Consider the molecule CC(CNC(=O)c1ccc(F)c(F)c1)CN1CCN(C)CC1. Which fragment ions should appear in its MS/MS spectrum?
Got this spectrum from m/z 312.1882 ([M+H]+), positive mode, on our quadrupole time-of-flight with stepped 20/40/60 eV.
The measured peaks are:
intense [> 30 %]: 141.015 [C7H3F2O+]	312.189 [C16H24F2N3O+]
moderate [5–30 %]: 113.020 [C6H3F2+]	212.089 [C11H12F2NO+]
faint [≤ 5 %]: 101.108 [C5H13N2+]	170.042 [C8H6F2NO+]
